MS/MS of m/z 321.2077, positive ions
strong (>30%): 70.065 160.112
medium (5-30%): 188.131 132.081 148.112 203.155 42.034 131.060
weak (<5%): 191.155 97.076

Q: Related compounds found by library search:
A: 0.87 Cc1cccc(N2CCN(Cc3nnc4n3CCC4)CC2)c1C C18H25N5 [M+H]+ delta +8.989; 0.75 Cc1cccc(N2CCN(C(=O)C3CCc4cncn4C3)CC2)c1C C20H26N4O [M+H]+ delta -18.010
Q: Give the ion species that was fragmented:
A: [M+H]+
Q: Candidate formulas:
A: C20H24N4 (+1.0 ppm), C16H29FO5 (+1.6 ppm), C17H25FN4O (-2.5 ppm); 8 CHNOPSFCl formulas within 5 ppm
Q: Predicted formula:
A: C20H24N4
Q: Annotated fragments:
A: 188.131 C12H16N2+; 160.112 C11H14N+; 148.112 C10H14N+; 132.081 C9H10N+; 70.065 C4H8N+
Q: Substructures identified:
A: tertiary amine; aniline nitrogen; benzene ring; piperazine; imidazole
Q: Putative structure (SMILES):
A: c1cc(N2CCN(Cc3nc4ccccc4[nH]3)CC2)cc(C)c1C
Q: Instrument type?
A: Orbitrap ID-X
Q: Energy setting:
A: 60% (normalized)
